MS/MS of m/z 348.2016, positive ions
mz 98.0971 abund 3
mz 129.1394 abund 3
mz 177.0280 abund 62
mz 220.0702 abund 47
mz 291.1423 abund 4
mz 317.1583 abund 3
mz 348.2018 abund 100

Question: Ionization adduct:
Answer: [M+H]+
Question: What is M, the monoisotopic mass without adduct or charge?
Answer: 347.1933
Question: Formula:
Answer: C15H24F3N5O
Question: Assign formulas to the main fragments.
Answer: 291.1423 C12H18F3N4O+, 220.0702 C8H9F3N3O+, 177.0280 C6H4F3N2O+
Question: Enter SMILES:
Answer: CC1(C)CN(CCNC(=O)c2cc(C(F)(F)F)nn2C)CCN1C
Question: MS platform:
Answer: Bruker timsTOF Pro 2
Question: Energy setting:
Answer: stepped 20/40/60 eV
Question: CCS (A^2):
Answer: 181.9
